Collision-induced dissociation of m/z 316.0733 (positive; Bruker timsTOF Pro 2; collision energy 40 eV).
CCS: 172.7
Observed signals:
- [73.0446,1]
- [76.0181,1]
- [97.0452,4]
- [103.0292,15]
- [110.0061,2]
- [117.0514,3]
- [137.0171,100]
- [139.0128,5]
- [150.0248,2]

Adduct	[M+H]+
Formula	C13H12F3N3OS
Smiles	CC(NC(=O)c1nc2cccnc2s1)(C1CC1)C(F)(F)F
